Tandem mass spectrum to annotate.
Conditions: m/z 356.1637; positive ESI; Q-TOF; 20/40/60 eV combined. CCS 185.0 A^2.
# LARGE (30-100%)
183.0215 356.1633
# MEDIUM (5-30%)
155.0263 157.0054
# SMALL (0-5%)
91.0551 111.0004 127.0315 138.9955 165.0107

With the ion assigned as [M+H]+, the free molecule has mass 356.1637 - 1.0073 = 355.1564.
Of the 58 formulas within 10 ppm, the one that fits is C18H26ClNO4 (+3.9 ppm, RDBE 6).
Main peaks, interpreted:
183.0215 C9H8ClO2+, loss of C9H19NO2
157.0054 C7H6ClO2+, loss of C11H21NO2
155.0263 C8H8ClO+, loss of C10H19NO3
111.0004 C6H4Cl+, loss of C12H23NO4
91.0551 C7H7+, loss of C11H20ClNO4; benzyl/tropylium
Structural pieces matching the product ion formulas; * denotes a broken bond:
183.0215 *Cc1cc2c(cc1Cl)OCCO2
It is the C18H26ClNO4 compound drawn as OCCC1(CCO)CCN(Cc2cc3c(cc2Cl)OCCO3)CC1.
